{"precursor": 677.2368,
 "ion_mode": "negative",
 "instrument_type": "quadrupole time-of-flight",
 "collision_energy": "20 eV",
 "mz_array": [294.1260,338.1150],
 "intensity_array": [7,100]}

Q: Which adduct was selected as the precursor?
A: [2M-H]-
Q: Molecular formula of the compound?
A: C18H17N3O4
Q: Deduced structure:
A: O=C(NCc1c(C(=O)O)oc2ccccc12)c1cnn(C2CCC2)c1
